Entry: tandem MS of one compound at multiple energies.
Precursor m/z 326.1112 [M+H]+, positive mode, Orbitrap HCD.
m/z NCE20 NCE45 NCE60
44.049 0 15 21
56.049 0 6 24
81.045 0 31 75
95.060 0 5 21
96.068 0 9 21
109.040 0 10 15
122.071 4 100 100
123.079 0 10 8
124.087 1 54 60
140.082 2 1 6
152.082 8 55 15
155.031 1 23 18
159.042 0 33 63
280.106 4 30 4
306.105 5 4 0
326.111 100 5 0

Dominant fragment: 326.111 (C15H15F3N3O2+) at low energy, 122.071 (C6H8N3+) at high energy.
{"formula": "C15H14F3N3O2", "smiles": "O=C(C(O)c1cccc(C(F)(F)F)c1)N1CCn2ccnc2C1"}
